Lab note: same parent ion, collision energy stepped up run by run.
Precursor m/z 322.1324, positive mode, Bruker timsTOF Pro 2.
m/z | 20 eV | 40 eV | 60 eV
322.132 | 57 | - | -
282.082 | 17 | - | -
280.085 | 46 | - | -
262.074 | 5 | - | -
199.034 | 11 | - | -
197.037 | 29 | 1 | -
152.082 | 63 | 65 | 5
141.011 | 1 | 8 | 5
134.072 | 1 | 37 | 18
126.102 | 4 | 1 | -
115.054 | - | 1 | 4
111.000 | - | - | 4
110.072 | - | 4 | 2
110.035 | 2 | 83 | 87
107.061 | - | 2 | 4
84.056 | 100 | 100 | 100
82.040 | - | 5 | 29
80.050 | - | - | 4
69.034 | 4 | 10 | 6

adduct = [M+H]+
fragments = 280.085 C13H15ClN3O2+, 197.037 C10H10ClO2+, 152.082 C7H10N3O+, 134.072 C7H8N3+, 110.035 C4H4N3O+, 84.056 C3H6N3+, 82.040 C3H4N3+, 69.034 C4H5O+
formula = C16H20ClN3O2
smiles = CC(C)n1nccc1NC(=O)CCCOc1ccc(Cl)cc1
